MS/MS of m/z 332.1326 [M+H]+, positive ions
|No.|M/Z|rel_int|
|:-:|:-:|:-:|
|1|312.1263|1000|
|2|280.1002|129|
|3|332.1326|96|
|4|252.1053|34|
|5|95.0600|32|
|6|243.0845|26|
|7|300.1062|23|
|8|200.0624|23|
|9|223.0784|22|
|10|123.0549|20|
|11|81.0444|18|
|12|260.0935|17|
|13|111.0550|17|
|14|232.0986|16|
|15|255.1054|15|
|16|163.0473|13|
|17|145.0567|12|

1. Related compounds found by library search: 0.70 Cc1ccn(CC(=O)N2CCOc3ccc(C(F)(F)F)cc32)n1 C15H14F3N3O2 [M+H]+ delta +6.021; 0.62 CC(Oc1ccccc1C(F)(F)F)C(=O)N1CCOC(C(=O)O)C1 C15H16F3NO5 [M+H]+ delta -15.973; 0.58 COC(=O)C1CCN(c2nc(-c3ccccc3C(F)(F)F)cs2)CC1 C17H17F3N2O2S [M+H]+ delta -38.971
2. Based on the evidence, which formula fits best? C13H16F3N5O2
3. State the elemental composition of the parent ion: C13H17F3N5O2+
4. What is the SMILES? COC(C(=O)NCc1cc(C(F)(F)F)nn1C)c1cnn(C)c1
5. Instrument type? Orbitrap ID-X
6. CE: 20% (normalized)
